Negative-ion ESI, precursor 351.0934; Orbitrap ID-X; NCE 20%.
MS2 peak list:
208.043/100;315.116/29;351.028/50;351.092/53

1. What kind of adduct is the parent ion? [M+Cl]-
2. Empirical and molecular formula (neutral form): C17H20N2O2S
3. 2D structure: N(C(=O)NCC(O)c1ccc(SC)cc1)c1ccccc1C
